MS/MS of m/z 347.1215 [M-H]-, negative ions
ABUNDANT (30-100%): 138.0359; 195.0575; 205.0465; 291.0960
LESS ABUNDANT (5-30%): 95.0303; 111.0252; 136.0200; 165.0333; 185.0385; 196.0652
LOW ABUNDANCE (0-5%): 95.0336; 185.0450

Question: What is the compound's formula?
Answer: C18H18F2N2O3
Question: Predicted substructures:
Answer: amide; benzene ring; aryl fluoride
Question: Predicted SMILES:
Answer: CCC(=O)NCC(=O)NCc1ccc(Oc2ccccc2F)c(F)c1
Question: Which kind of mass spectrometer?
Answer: Bruker timsTOF Pro 2
Question: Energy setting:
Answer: 40 eV
Question: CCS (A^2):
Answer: 192.3
